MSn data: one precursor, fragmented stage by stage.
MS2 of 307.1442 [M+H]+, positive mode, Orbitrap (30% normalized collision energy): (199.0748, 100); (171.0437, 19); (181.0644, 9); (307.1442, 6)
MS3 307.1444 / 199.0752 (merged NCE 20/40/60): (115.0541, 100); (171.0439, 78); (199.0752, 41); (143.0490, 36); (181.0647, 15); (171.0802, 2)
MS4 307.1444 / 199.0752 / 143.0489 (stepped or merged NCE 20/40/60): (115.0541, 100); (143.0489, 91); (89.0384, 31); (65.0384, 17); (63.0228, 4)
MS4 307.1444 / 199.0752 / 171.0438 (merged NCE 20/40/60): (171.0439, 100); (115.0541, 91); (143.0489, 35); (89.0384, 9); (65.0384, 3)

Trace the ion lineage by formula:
C19H19N2O2+, minus C6H8N2 gives C13H11O2+, minus C3H4O gives C10H7O+
C19H19N2O2+, minus C6H8N2 gives C13H11O2+, minus C2H4 gives C11H7O2+
1. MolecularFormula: C19H18N2O2
2. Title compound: 2-ethoxy-N-(3-pyridinylmethyl)-1-naphthamide
3. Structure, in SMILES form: CCOc1ccc2ccccc2c1C(=O)NCc1cccnc1
